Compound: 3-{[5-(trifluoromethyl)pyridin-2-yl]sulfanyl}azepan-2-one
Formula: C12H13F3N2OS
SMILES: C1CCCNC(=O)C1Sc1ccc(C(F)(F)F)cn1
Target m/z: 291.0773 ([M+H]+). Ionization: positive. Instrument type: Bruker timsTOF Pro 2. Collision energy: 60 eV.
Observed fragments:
>30%: 84.081, 146.022, 204.010. 5-30%: 67.055, 126.016, 135.029, 148.037, 179.001, 180.009, 184.004, 185.046, 192.009, 218.025. <5%: 75.005, 82.066, 94.066, 135.015, 174.053, 201.065, 217.018.
Ion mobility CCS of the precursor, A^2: 156.7
